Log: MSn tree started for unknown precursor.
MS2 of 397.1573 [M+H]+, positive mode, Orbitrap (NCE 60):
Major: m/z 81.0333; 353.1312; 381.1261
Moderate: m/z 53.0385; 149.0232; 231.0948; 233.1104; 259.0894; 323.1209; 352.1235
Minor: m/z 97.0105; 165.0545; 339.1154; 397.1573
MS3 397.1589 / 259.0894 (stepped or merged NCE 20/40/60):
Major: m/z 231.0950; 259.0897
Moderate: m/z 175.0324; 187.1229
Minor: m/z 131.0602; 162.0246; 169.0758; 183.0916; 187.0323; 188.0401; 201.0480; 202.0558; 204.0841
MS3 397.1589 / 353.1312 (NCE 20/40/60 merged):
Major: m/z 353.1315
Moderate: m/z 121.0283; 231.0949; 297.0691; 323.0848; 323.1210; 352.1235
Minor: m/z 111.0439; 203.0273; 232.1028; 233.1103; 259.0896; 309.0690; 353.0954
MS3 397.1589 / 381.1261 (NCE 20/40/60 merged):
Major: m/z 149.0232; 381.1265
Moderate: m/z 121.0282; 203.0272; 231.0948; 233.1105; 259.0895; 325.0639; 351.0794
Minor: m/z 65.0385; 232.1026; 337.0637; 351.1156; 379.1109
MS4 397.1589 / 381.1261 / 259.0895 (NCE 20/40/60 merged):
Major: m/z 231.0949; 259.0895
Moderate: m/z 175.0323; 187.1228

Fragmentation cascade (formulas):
C22H25N2O3S+, minus C8H10O2 gives C14H15N2OS+
C22H25N2O3S+, minus C2H4O gives C20H21N2O2S+
C22H25N2O3S+, minus CH4 gives C21H21N2O3S+, minus C7H6O2 gives C14H15N2OS+
1. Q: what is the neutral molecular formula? C22H24N2O3S
2. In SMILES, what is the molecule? CCC1CCc2nc3sc(C(=O)c4cc(OC)ccc4OC)c(N)c3cc2C1
